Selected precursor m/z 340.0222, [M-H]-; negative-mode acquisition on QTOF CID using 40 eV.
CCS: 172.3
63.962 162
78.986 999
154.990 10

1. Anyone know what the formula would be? C15H13ClFNO3S
2. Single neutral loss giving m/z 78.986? C14H9ClFNO
3. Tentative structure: CS(=O)(=O)Cc1cc(F)ccc1NC(=O)c1ccc(Cl)cc1
